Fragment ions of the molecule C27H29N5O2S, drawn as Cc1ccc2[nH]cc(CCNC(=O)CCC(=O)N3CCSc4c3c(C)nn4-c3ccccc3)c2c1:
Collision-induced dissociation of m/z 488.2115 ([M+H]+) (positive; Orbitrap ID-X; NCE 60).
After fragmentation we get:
- MAJOR: 158.0963 [C11H12N+]
- MODERATE: 129.0478 [C5H9N2S+] 143.0728 [C10H9N+] 232.0908 [C12H14N3S+]
- MINOR: 61.0103 [C2H5S+] 69.0444 [C3H5N2+] 139.0323 [C6H7N2S+] 142.0319 [C6H8NOS+] 230.0750 [C12H12N3S+] 244.0544 [C12H10N3OS+] 314.0968
